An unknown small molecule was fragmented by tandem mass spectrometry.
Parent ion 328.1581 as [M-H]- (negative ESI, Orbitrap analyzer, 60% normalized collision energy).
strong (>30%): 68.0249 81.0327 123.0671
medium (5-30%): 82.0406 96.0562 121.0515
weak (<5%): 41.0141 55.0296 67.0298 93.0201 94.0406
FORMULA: C17H20FN5O
SMILES: O=C(NCC1(Cc2ccc(F)cc2)CC1)N1CCn2ncnc2C1
